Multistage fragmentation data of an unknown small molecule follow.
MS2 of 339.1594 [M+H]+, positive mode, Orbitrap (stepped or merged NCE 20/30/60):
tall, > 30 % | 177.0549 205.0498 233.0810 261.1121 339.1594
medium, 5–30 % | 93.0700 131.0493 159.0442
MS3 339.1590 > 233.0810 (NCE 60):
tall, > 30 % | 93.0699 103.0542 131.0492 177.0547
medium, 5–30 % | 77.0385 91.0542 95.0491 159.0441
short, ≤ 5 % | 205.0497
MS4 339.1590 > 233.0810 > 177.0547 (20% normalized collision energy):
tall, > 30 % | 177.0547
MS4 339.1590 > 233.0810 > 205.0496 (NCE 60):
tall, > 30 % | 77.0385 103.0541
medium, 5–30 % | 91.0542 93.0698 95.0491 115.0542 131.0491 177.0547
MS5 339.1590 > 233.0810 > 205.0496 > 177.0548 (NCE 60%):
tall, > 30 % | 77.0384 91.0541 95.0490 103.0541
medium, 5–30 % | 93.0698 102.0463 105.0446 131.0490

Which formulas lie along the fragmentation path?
C21H23O4+ -(C8H10)-> C13H13O4+ -(C3H4O)-> C10H9O3+
C21H23O4+ -(C8H10)-> C13H13O4+ -(C2H4)-> C11H9O4+ -(CO)-> C10H9O3+
{"formula": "C21H22O4", "smiles": "CCOc1ccc2c(C)c(Cc3ccccc3)c(=O)oc2c1OCC"}
